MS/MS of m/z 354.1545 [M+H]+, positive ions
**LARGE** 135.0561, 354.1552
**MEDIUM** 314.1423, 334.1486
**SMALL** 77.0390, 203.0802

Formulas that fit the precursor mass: C17H23NO7 (-0.6 ppm), C16H18F3N5O (+2.5 ppm), C8H22F3N7O3S (+4.3 ppm); 53 CHNOPSFCl formulas within 10 ppm. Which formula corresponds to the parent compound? C16H18F3N5O. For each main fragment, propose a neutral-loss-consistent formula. 334.1486 C16H18F2N5O+, 314.1423 C16H17FN5O+, 135.0561 C7H7N2O+. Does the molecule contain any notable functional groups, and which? amide, piperidine, imidazole, pyrazole, trifluoromethyl. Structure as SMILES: O=C(c1cc2n(n1)CCC2)N1CCCC(c2ncc(C(F)(F)F)[nH]2)C1. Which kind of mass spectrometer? Bruker timsTOF Pro 2. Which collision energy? 20/40/60 eV combined. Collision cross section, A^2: 178.7.
